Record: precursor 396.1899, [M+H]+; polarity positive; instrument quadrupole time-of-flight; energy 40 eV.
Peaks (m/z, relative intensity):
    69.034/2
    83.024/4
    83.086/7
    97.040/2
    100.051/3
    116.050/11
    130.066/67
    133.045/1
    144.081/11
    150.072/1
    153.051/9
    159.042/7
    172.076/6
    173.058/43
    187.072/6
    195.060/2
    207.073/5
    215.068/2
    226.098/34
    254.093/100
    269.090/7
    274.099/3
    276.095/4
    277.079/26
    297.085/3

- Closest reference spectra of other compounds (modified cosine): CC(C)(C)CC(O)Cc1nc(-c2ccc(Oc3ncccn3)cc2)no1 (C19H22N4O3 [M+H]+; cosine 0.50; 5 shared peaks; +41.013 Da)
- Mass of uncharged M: 395.1821
- Neutral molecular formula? C20H24F3N3O2
- Deduce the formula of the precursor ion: C20H25F3N3O2+
- Report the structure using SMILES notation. CC(Cc1nc(CC(=O)NC2CCCCC2)no1)c1cccc(C(F)(F)F)c1
